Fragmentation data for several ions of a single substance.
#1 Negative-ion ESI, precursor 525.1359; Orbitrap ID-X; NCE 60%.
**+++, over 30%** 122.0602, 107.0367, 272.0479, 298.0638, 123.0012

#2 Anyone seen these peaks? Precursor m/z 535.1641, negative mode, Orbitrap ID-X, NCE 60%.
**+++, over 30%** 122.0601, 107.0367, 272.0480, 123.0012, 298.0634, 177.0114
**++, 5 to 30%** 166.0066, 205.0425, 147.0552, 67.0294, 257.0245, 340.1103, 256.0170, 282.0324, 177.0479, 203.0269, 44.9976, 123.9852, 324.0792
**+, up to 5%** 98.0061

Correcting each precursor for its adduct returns 490.1665 from 525.1359 as [M+Cl]-; 490.1659 from 535.1641 as [M+HCOO]-.
1. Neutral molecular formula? C26H26N4O4S
2. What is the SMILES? COc1cccc(NC(=O)C2CCCN(c3nc4ccsc4c(=O)n3-c3cccc(OC)c3)C2)c1
3. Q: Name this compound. N-(3-METHOXYPHENYL)-1-[3-(3-METHOXYPHENYL)-4-OXO-3H,4H-THIENO[3,2-D]PYRIMIDIN-2-YL]PIPERIDINE-3-CARBOXAMIDE
